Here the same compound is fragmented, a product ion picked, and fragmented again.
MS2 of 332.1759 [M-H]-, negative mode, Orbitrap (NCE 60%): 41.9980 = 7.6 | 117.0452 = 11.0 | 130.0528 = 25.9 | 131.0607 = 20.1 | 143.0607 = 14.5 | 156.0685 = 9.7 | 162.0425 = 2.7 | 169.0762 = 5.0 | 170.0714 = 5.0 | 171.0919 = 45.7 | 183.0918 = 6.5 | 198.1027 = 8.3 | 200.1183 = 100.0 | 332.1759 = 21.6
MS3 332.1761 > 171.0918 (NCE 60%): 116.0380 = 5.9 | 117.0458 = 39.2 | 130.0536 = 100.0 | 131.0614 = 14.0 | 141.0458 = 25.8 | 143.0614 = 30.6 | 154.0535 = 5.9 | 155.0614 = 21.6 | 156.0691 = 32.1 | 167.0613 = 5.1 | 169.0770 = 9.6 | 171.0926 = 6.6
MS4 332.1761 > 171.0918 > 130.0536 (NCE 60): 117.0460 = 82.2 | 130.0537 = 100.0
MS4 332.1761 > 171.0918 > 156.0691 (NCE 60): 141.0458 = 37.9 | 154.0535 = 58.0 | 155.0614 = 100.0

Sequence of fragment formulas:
C21H22N3O- -(C10H11NO)-> C11H11N2- -(C3H5)-> C8H6N2-
C21H22N3O- -(C10H11NO)-> C11H11N2- -(CH3)-> C10H8N2-
1. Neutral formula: C21H23N3O
2. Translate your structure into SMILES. c1c(C(=O)N2CCCC(c3nc4ccccc4[nH]3)C2)ccc(C)c1C
